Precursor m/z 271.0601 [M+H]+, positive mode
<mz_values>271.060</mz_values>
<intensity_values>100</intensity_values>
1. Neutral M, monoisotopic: 270.0528
2. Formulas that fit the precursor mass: C15H10O5 (0.0 ppm), C7H11F5O5 (+0.6 ppm), C16H6N4O (-5.0 ppm); 21 CHNOPSFCl formulas within 5 ppm
3. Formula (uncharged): C15H10O5
4. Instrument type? Orbitrap ID-X
5. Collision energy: 20% (normalized)
